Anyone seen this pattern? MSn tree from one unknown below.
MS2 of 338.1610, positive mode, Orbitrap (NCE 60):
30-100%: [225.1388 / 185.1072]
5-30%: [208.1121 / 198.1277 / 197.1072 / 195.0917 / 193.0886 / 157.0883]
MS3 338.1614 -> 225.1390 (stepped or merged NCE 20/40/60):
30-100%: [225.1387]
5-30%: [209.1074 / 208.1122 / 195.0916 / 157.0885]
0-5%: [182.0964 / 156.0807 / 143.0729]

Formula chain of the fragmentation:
C18H20N5O2+ -(C3H3N3O2)-> C15H17N2+
1. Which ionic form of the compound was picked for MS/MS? [M+H]+
2. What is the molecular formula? C18H19N5O2
3. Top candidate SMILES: CCc1cc(N2CCC(n3cc(C(=O)O)nn3)C2)c2ccccc2n1
